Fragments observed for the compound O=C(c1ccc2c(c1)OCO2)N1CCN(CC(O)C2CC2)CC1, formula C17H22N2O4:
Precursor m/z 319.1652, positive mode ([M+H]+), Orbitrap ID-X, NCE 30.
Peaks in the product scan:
149.0231=100 | 153.1384=8 | 301.1544=21 | 319.1646=6
